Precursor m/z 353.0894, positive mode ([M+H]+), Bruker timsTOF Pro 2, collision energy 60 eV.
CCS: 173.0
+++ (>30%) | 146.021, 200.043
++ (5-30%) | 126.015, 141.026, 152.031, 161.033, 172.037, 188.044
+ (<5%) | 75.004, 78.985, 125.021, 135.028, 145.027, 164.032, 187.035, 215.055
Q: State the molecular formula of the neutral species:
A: C12H15F3N4O3S
Q: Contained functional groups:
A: methoxy, sulfonamide, pyridine, trifluoromethyl
Q: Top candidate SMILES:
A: COC(C)CS(=O)(=O)NCc1nnc2ccc(C(F)(F)F)cn12
